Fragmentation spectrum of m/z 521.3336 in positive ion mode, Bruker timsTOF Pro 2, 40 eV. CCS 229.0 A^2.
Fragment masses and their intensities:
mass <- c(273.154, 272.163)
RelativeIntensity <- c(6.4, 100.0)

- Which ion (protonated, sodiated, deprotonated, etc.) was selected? [2M+Na]+
- Formula: C15H23NO2
